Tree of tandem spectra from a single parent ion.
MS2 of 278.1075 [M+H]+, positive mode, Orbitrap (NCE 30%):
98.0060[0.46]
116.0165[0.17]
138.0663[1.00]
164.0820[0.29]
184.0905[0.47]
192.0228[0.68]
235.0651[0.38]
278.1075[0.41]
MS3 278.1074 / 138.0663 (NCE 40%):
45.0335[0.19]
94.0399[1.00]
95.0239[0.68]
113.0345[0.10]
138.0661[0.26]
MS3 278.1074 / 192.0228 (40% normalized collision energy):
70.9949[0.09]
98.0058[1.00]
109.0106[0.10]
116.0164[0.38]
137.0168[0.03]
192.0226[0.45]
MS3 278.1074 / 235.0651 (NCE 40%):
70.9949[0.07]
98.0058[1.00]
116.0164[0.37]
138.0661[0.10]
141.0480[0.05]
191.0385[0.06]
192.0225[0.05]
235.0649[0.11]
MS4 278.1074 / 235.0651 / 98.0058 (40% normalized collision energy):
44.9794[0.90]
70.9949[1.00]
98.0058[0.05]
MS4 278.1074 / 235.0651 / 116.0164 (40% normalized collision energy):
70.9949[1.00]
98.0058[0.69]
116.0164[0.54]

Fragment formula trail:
C12H16N5OS+, minus C6H8N2S gives C6H8N3O+
C12H16N5OS+, minus C2H5N gives C10H11N4OS+, minus C6H7N3O gives C4H4NS+
Formula: C12H15N5OS
Smiles: O=C(c1ccn[nH]1)N1CCN(Cc2cscn2)CC1
